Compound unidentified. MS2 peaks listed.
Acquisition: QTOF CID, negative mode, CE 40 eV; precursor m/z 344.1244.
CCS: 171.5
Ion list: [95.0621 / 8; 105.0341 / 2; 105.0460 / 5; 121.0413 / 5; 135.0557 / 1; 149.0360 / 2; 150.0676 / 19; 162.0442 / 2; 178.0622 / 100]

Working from [M-H]-: M = 344.1244 + 1.0073 = 345.1317 Da.
formula_candidates=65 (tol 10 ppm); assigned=C17H19N3O5; error=-2.3 ppm; rdbe=10
Explaining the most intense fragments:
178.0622 C8H8N3O2-, loss of C9H10O3
150.0676 C7H8N3O-, loss of C10H10O4
121.0413 C6H5N2O-, loss of C11H13NO4
105.0460 C6H5N2-, loss of C11H13NO5
95.0621 C5H7N2-, loss of C12H11NO5
Fragmentation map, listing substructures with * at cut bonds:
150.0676 *NCC(=O)Nc1cc(C)[nH]c1*
95.0621 *Nc1cc(C)[nH]c1*
Conclusion: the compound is c1(C(=O)OC)[nH]c(C)cc1NC(=O)CNC(=O)Cc1ccc(O)cc1, formula C17H19N3O5.
